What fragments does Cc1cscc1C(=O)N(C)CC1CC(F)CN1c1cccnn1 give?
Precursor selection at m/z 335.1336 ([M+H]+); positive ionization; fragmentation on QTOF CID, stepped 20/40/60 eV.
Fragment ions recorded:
97.0114=12 125.0062=100[C6H5OS+] 160.0876=13 180.0938=15[C9H11FN3+] 220.0801=5[C12H14NOS+] 315.1279=12[C16H19N4OS+] 335.1344=62[C16H20FN4OS+]
CCS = 176.3
